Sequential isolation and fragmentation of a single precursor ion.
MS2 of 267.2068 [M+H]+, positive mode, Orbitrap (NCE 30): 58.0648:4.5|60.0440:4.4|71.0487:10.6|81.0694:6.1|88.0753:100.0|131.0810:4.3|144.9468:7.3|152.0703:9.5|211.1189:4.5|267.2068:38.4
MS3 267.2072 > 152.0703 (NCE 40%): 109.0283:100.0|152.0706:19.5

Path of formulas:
C15H27N2O2+ -(C7H17N)-> C8H10NO2+
formula: C15H26N2O2
name: 1-(decahydronaphthalen-2-yl)-3-(oxolan-3-yl)urea
smiles: O=C(NC1CCOC1)NC1CCC2CCCCC2C1
